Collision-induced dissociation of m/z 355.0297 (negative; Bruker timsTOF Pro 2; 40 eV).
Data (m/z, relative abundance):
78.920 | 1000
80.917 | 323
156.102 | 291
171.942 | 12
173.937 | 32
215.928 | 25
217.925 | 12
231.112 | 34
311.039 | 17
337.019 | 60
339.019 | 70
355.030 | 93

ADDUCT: [M-H]-
FORMULA: C14H17BrN2O4
SMILES: O=C(O)CCC1CCCN(C(=O)c2c[nH]c(=O)c(Br)c2)C1
